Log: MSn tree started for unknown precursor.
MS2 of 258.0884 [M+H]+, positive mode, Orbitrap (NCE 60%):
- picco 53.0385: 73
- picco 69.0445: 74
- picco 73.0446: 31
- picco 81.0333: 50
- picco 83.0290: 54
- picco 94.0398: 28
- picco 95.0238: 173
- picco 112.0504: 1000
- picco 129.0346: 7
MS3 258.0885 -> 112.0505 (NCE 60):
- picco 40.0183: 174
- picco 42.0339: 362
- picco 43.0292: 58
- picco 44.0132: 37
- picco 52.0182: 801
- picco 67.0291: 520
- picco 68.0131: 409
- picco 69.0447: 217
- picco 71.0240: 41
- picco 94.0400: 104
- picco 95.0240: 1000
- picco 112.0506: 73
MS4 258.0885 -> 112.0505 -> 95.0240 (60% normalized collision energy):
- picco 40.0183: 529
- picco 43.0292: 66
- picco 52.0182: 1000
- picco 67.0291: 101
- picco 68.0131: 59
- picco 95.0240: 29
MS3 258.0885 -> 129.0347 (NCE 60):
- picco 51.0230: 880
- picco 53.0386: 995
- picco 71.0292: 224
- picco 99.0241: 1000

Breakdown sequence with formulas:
C10H13FN3O4+ -(C6H7FO3)-> C4H6N3O+ -(H3N)-> C4H3N2O+
C10H13FN3O4+ -(C4H7N3O2)-> C6H6FO2+
1. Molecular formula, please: C10H12FN3O4
2. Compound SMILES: Nc1ccn(C2C(F)=C(CO)C(O)C2O)c(=O)n1
